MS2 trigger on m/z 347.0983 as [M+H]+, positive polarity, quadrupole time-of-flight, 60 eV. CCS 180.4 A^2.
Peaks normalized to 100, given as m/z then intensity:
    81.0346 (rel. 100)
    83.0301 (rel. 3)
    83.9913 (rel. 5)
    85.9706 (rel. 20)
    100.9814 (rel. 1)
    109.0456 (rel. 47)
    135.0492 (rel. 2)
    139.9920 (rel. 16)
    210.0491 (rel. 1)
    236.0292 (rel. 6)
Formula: C16H15FN4O2S
Name: 1-{5-[(3-fluorophenyl)methyl]-1,3,4-thiadiazol-2-yl}-3-[(furan-2-yl)methyl]-3-methylurea
Smiles: c1cc(F)cc(Cc2nnc(NC(=O)N(C)Cc3ccco3)s2)c1
